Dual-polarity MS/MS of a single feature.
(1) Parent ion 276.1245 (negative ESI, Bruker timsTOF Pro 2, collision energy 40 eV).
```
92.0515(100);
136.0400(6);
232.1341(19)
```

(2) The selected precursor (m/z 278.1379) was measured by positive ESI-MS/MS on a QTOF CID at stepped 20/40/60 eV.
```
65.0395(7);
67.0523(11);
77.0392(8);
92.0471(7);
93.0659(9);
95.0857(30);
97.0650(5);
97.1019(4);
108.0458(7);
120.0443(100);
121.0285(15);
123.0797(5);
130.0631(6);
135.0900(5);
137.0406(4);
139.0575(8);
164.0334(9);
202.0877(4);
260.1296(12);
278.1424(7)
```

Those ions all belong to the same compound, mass 277.1318 from 276.1245 as [M-H]-; 277.1306 from 278.1379 as [M+H]+.
{"formula": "C15H19NO4", "fragments": "from the [M+H]+ precursor, 260.1296 C15H18NO3+; 164.0334 C8H6NO3+; 121.0285 C7H5O2+; 120.0443 C7H6NO+; 95.0857 C7H11+", "smiles": "O=C(CCC1CCOCC1)Nc1ccc(C(=O)O)cc1"}
